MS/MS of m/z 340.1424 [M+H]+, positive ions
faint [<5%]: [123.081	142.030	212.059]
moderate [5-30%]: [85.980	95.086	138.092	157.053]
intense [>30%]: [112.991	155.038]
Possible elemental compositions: C16H22ClN3O3 (+0.5 ppm), C14H18F5N3O (-5.5 ppm), C13H21F3N3O2P (+8.2 ppm); 49 CHNOPSFCl formulas within 10 ppm. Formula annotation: C16H22ClN3O3. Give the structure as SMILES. C(=O)(c1nc(C(C)C)ncc1Cl)N1CCCCC1CCC(=O)O. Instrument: Bruker timsTOF Pro 2. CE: 40 eV. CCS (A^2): 173.6.
